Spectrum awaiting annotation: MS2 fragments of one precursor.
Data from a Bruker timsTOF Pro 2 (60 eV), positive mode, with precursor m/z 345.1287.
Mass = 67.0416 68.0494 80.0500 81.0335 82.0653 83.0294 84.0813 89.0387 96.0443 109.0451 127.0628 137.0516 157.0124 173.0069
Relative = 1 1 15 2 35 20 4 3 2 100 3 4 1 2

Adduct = [M+H]+
Neutral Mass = 344.1206
Precursor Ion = C15H22FN2O4S+
Fragments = 109.0451 C7H6F+, 82.0653 C5H8N+, 80.0500 C5H6N+
Diagnostic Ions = 109.0451 = fluorobenzyl; 84.0813 = tetrahydropyridinium (piperidine type)
Formula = C15H21FN2O4S
Rdbe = 6
Groups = carboxylic acid, tertiary amine, sulfonamide, benzene ring, piperidine, aryl fluoride
Smiles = Cc1ccc(S(=O)(=O)N2CC(C(=O)O)CC(N(C)C)C2)cc1F
